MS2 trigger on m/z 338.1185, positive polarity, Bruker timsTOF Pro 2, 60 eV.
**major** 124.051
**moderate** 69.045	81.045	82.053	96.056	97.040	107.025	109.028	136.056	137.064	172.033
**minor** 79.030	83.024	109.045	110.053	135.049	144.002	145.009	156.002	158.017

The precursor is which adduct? [M+H]+
What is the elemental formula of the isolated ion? C15H18ClFN5O+
Propose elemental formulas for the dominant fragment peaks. 136.056 C8H7FN+, 124.051 C5H6N3O+, 69.045 C3H5N2+
Assignment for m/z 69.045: C3H5N2+
Formula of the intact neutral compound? C15H17ClFN5O
RDBE: 9
Proposed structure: Cn1cc(NC(=O)N2CCN(c3ccc(F)cc3Cl)CC2)cn1
